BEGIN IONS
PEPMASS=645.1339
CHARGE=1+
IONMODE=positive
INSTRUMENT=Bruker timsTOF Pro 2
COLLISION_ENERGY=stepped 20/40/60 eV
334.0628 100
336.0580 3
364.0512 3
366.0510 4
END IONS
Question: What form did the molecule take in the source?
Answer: [2M+Na]+
Question: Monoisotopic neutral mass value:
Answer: 311.0728
Question: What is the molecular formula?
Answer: C16H13N3O2S
Question: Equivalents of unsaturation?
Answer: 12
